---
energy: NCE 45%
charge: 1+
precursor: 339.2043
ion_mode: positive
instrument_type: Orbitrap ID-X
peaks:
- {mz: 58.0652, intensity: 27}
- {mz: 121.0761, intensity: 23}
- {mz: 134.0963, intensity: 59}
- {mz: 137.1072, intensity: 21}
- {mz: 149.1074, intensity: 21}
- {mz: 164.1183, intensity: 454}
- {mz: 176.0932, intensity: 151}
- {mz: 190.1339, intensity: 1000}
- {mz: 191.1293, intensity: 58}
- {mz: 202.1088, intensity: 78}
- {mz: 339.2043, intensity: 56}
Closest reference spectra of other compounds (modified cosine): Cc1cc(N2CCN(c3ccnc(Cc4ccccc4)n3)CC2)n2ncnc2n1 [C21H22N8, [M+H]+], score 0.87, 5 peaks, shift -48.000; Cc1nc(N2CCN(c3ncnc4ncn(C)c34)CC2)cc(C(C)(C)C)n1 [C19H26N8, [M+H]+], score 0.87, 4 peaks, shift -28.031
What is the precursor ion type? [M+H]+
Candidate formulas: C17H22N8 (+0.8 ppm), C14H31FN4S2 (-1.2 ppm), C16H26N4O4 (+4.8 ppm); 12 CHNOPSFCl formulas within 5 ppm
What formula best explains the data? C17H22N8
Major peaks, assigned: 202.1088 C10H12N5+, 191.1293 C10H15N4+, 190.1339 C11H16N3+, 176.0932 C8H10N5+, 164.1183 C9H14N3+
Structure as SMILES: Cc1cc(N2CCN(c3nc(C)nc(C)c3C)CC2)n2ncnc2n1
